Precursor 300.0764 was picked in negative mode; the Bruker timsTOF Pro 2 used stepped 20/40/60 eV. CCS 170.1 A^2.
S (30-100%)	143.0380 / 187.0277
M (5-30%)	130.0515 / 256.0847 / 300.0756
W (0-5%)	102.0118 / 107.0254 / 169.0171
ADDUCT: [M-H]-
NEUTRAL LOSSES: CO2 (carbon dioxide) to 256.0847
FORMULA: C12H16ClN3O4
SMILES: Cc1nn(CC(=O)N2CCOCC2C(=O)O)c(C)c1Cl
